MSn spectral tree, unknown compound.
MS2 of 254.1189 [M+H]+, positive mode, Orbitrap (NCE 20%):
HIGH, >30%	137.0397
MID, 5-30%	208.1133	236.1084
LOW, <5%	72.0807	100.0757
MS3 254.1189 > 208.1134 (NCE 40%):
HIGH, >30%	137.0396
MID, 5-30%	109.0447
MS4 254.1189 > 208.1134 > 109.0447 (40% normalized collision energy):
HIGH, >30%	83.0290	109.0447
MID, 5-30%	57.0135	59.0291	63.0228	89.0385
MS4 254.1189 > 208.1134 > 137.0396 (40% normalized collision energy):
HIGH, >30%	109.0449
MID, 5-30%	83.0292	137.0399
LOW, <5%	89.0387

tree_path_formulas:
C13H17FNO3+ -(CH2O2)-> C12H15FNO+ -(C5H9NO)-> C7H6F+
C13H17FNO3+ -(CH2O2)-> C12H15FNO+ -(C4H9N)-> C8H6FO+
Question: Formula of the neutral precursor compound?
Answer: C13H16FNO3
Question: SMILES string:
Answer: Cc1cc(F)ccc1C(=O)NCC(C)(C)C(=O)O
